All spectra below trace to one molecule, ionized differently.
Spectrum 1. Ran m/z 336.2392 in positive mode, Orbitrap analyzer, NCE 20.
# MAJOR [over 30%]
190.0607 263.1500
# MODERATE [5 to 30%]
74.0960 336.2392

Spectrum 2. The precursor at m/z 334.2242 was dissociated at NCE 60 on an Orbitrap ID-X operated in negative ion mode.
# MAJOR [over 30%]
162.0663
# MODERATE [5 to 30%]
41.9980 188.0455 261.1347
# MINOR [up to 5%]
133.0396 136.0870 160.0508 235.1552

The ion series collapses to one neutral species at 335.2319 from 336.2392 as [M+H]+; 335.2315 from 334.2242 as [M-H]-.
Question: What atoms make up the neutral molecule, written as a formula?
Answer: C17H29N5O2
Question: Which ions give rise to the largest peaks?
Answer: from the [M+H]+ precursor, 263.1500 C13H19N4O2+, 190.0607 C9H8N3O2+, 74.0960 C4H12N+
Question: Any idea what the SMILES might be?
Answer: CCN(CC)C(=O)Nc1cc(NC(=O)N(CC)CC)c(C)nc1C
